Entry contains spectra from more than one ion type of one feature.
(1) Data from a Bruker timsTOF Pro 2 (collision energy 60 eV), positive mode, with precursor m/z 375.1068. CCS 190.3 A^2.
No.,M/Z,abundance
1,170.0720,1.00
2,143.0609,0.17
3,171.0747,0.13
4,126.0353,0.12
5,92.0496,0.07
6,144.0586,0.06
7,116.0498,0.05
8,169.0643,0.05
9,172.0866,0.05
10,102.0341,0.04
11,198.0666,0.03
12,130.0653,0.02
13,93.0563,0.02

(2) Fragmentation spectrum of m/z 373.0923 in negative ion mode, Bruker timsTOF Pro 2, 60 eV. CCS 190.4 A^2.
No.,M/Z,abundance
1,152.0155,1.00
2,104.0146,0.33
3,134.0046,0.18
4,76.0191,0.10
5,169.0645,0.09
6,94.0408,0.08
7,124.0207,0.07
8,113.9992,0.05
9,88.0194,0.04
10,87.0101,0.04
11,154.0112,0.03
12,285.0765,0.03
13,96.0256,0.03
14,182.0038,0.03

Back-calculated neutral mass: 374.0995 from 375.1068 as [M+H]+, 374.0996 from 373.0923 as [M-H]-.
From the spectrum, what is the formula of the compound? C18H13F3N4O2
What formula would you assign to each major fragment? from the [M-H]- precursor, 152.0155 C7H3FNO2-, 134.0046 C7HFNO-, 124.0207 C6H3FNO-, 104.0146 C6H2NO-, 94.0408 C4H4N3-
Write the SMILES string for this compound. O=C(Nc1ccc(OC(F)F)c(F)c1)c1cccc(Nc2ncccn2)c1
